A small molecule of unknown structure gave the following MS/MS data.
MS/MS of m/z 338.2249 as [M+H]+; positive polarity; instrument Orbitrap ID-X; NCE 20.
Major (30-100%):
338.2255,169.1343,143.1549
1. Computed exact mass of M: 337.2166
2. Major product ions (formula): 169.1343 C9H17N2O+, 143.1549 C8H19N2+
3. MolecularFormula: C18H28FN3O2
4. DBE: 6
5. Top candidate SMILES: CCN1CCCCC1CNC(=O)NCC(CO)c1ccc(F)cc1
